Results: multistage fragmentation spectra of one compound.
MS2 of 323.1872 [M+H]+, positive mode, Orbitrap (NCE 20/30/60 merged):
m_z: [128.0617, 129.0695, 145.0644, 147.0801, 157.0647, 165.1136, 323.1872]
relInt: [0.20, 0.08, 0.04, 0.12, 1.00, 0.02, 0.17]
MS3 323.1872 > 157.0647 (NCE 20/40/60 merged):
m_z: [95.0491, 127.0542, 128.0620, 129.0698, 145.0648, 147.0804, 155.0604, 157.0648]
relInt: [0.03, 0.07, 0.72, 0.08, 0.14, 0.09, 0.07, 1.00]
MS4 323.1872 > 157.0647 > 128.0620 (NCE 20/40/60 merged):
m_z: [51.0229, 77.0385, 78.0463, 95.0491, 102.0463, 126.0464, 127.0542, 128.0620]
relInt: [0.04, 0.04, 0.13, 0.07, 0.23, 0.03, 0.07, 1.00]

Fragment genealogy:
C19H23N4O+ -(C8H14N4)-> C11H9O+ -(CHO)-> C10H8+
Formula: C19H22N4O
Smiles: c12ccc(C(=O)N3CCC(c4nncn4C)CC3)cc1CCC=C2
